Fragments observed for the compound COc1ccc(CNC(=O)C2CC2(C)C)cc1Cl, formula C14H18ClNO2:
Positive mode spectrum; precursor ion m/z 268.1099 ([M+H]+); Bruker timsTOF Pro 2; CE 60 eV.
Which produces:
mz,intensity,formula
77.0397,999,C6H5+
91.0550,72,C7H7+
105.0345,389,C7H5O+
112.0081,142,C6H5Cl+
125.0160,21,C7H6Cl+
140.0029,29,C7H5ClO+
155.0265,441,C8H8ClO+
CCS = 165.5
